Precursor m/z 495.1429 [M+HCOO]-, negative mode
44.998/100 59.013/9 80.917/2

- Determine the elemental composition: C23H27ClO7
- Write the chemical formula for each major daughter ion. 59.013 C2H3O2-
- Which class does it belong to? Organooxygen compounds / Carbohydrates and carbohydrate conjugates
- Annotated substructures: alcohol; benzene ring; aryl chloride
- Canonical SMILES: OCC1OC(c2ccc(Cl)c(Cc3ccc(OC4CCOC4)cc3)c2)C(O)C(O)C1O
- Identity: Empagliflozin
- Which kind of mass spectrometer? Orbitrap ID-X
- CE: NCE 60
